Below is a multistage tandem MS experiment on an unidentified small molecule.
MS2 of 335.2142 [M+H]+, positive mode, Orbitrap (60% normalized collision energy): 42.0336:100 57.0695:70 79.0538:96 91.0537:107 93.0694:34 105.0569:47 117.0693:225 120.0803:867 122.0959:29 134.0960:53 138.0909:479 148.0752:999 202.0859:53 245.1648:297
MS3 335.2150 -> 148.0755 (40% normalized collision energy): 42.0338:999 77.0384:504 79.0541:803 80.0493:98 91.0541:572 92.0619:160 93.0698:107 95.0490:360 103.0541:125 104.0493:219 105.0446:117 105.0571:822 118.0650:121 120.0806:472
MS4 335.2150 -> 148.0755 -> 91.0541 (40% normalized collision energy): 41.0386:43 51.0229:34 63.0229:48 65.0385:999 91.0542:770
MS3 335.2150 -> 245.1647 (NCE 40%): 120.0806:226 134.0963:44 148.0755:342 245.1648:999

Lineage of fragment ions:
C19H31N2OS+ -(C10H21NS)-> C9H10NO+ -(C2H3NO)-> C7H7+
C19H31N2OS+ -(C4H10S)-> C15H21N2O+
formula	C19H30N2OS
smiles	CN(C)c1cccc(C(=O)N2CCCCC2CSC(C)(C)C)c1
